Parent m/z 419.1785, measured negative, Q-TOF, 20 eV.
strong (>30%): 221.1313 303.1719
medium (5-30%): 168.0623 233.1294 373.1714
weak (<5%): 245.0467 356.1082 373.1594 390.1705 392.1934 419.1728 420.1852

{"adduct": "[M+HCOO]-", "neutral_mass": "374.1817", "candidate_formulas": "C11H31ClN8S2 (+0.4 ppm), C18H25F3N2O3 (-3.8 ppm), C19H23F5N2 (+5.8 ppm), C13H25F3N4O5 (+6.9 ppm), C14H27N6O4P (-7.6 ppm); 73 CHNOPSFCl formulas within 10 ppm", "formula": "C18H25F3N2O3", "fragments": "373.1714 C18H24F3N2O3-, 303.1719 C17H23N2O3-, 233.1294 C13H17N2O2-", "smiles": "CCCOc1ccc(CNC(=O)N2CCC(O)(C(F)(F)F)CC2)c(C)c1", "name": "4-hydroxy-N-[(2-methyl-4-propoxyphenyl)methyl]-4-(trifluoromethyl)piperidine-1-carboxamide"}
